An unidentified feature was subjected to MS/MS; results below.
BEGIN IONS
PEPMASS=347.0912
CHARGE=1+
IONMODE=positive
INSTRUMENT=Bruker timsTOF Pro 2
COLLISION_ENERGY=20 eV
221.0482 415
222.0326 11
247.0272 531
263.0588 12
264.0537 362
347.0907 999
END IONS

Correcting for [M+H]+, the parent compound comes out at 347.0912 - 1.0073 = 346.0839 Da.
formula_candidates=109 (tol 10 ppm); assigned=C16H15ClN4O3; error=+1.9 ppm; rdbe=11
Annotated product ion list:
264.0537 C12H11ClN3O2+, loss of C4H5NO
247.0272 C12H8ClN2O2+, loss of C4H8N2O
221.0482 C11H10ClN2O+, loss of C5H6N2O2
Fragments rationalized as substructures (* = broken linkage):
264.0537 *NC(=O)Nc1ccnc(Oc2ccccc2Cl)c1
247.0272 *C(=O)Nc1ccnc(Oc2ccccc2Cl)c1
221.0482 *Nc1ccnc(Oc2ccccc2Cl)c1
Final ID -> O=C1CC(NC(=O)Nc2ccnc(Oc3ccccc3Cl)c2)CN1 | C16H15ClN4O3
